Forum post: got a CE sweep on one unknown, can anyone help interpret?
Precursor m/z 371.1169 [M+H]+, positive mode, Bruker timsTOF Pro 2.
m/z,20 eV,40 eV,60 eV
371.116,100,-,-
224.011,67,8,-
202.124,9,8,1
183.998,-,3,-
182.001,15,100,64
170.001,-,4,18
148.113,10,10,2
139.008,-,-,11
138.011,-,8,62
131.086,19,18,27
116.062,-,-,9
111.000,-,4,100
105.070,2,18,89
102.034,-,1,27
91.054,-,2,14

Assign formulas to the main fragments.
224.011 C10H7ClNO3+; 182.001 C8H5ClNO2+; 170.001 C7H5ClNO2+; 148.113 C10H14N+; 138.011 C7H5ClN+; 131.086 C10H11+; 105.070 C8H9+; 102.034 C7H4N+
Formula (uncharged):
C20H19ClN2O3
Enter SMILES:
O=C(CCn1c(=O)oc2cc(Cl)ccc21)N1CCCc2ccccc2C1
